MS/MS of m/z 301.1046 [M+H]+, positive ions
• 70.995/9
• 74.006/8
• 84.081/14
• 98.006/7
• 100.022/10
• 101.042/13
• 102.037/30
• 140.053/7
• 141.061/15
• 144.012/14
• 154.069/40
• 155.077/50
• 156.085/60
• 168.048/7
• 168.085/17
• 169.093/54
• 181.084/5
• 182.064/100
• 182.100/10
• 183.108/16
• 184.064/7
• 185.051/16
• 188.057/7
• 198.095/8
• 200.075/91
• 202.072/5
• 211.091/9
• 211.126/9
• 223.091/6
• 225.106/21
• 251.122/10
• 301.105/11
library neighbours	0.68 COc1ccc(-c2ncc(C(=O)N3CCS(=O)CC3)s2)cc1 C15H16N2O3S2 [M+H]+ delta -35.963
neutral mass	300.0966
formula	C13H20N2O2S2
groups	amide; thiazole
smiles	Cc1nc(C(C)(C)C)sc1C(=O)N1CCS(=O)CC1
instrument	Bruker timsTOF Pro 2
collision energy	40 eV
ccs	170.0
